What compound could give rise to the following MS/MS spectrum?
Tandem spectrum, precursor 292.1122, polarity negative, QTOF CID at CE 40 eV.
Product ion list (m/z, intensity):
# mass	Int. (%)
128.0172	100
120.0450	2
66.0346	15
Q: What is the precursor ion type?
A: [M-H]-
Q: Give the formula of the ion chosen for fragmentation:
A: C14H18N3O2S-
Q: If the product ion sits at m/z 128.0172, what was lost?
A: C9H12N2O
Q: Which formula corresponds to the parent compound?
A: C14H19N3O2S
Q: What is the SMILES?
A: Cc1sc(=O)n(CCC(=O)NCCn2cccc2)c1C
